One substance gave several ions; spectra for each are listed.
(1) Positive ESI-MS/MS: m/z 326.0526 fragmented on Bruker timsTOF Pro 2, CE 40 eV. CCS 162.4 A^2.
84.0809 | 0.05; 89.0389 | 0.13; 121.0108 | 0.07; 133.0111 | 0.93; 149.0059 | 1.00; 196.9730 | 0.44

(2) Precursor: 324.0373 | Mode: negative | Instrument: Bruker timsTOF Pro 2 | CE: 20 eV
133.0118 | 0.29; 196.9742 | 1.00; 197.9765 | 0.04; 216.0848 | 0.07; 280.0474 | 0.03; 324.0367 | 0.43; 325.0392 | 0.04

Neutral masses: 325.0453 from 326.0526 as [M+H]+; 325.0446 from 324.0373 as [M-H]-.
Question: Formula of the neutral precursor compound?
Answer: C14H15NO4S2
Question: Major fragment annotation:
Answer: from the [M-H]- precursor, 280.0474 C13H14NO2S2-; 196.9742 C8H5O2S2-; 133.0118 C8H5S-
Question: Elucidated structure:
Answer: CC1CCC(C(=O)O)N1S(=O)(=O)c1csc2ccccc12
